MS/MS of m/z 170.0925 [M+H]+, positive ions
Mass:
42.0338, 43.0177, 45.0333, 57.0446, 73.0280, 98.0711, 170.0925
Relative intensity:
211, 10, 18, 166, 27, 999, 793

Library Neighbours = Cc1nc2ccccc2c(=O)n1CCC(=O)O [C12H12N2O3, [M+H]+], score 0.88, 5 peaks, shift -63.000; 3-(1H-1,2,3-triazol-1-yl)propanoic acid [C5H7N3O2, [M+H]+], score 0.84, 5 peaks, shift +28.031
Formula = C7H11N3O2
Smiles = n1(CCC(=O)O)nc(C)nc1C
Instrument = Orbitrap ID-X, MSn scans merged into one pseudo-MS2
Collision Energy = NCE 20/30/40/45/60 merged
